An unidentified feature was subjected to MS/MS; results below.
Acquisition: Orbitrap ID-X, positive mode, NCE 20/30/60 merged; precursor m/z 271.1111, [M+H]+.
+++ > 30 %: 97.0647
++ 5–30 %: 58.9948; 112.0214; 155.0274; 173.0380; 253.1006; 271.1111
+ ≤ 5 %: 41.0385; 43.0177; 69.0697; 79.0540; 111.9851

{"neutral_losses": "H2O (water) to 253.1006", "formula": "C12H18N2O3S", "smiles": "C1COCCC1(C)NC(=O)c1cnc(C(C)O)s1"}
